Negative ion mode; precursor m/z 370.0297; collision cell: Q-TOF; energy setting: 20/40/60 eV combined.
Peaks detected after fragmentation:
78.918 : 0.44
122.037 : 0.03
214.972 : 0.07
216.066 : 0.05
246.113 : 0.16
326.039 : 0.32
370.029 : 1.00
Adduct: [M-H]-
Neutral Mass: 371.0368
Diagnostic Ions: 78.918 = bromide
Formula: C15H18BrNO5
Rdbe: 7
Groups: carboxylic acid, amide, methoxy, benzene ring, aryl bromide
Smiles: COc1cc(C(=O)NC2(C(=O)O)CCCC2)cc(OC)c1Br
